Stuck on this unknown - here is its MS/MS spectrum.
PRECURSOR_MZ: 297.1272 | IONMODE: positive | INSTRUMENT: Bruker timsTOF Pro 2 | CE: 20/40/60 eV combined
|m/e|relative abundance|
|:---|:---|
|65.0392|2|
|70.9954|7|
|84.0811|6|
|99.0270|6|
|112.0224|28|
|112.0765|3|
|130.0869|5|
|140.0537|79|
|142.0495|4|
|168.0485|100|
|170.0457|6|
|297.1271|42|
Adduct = [M+H]+
Neutral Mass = 296.1195
Precursor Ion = C14H21N2O3S+
Fragments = 168.0485 C8H10NOS+, 140.0537 C7H10NS+, 130.0869 C6H12NO2+, 112.0224 C5H6NS+, 84.0811 C5H10N+
Diagnostic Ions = 84.0811 = tetrahydropyridinium (piperidine type)
Formula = C14H20N2O3S
Rdbe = 6
Groups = carboxylic acid, amide, piperidine, thiazole
Smiles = Cc1nc(CCCC(=O)N2CCCC(C(=O)O)C2)cs1
